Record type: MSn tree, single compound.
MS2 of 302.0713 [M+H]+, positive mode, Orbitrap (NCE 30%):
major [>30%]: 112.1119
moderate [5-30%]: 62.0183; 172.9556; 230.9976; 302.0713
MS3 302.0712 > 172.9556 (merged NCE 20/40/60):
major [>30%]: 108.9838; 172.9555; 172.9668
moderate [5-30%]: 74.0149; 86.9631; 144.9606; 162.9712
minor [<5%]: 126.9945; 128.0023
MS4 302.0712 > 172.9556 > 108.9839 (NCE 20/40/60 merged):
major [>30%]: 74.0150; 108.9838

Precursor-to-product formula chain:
C14H18Cl2NO2+ -(C7H15NO)-> C7H3Cl2O+ -(CHClO)-> C6H2Cl+
- Formula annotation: C14H17Cl2NO2
- Suggested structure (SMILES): CC(CN1CCCC1)OC(=O)c1ccc(Cl)cc1Cl
